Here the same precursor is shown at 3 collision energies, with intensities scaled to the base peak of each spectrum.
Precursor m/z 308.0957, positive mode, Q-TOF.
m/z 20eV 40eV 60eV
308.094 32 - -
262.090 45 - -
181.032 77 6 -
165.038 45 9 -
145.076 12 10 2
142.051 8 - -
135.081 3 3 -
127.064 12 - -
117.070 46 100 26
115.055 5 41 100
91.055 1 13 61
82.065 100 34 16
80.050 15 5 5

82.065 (C5H8N+) is most intense at low collision energy but is overtaken by 115.055 (C9H7+) at high collision energy.
Q: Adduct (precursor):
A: [M+H]+
Q: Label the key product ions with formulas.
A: 262.090 C14H16NO2S+, 181.032 C9H9O2S+, 165.038 C9H9OS+, 127.064 C6H9NO2+, 117.070 C9H9+, 115.055 C9H7+, 91.055 C7H7+, 82.065 C5H8N+
Q: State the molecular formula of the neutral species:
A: C15H17NO4S
Q: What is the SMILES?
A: C#CCCC(NS(=O)(=O)c1ccc2c(c1)CCC2)C(=O)O
Q: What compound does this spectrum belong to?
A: (2S)-2-(2,3-dihydro-1H-indene-5-sulfonamido)hex-5-ynoic acid
